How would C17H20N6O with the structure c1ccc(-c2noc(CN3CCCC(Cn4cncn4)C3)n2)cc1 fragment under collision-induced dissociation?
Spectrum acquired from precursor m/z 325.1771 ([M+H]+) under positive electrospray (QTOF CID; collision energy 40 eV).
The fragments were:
179.1297 100
136.0876 14
110.0970 15
